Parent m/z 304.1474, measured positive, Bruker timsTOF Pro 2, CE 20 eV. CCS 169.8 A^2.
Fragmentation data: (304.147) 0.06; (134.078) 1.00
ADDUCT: [M+H]+
NEUTRAL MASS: 303.1394
FORMULA: C13H19F2N3O3
FRAGMENTS: 134.078 C6H10F2N+
SMILES: COC1(c2nnc(CN3CCCC3C(F)F)o2)CCOC1
